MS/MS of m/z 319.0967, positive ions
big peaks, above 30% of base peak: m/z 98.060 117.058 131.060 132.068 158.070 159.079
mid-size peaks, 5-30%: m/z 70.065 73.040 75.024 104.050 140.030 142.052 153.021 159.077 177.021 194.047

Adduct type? [M+H]+. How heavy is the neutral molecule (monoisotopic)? 318.0884. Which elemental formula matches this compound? C15H15ClN4O2. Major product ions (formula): 177.021 C9H6ClN2+; 158.070 C9H8N3+; 142.052 C9H6N2+; 98.060 C5H8NO+; 70.065 C4H8N+. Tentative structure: C1(=O)CCCC(C(=O)Nc2ccn(-c3ccccc3Cl)n2)N1. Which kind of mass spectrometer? Bruker timsTOF Pro 2. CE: 60 eV. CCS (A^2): 174.5.
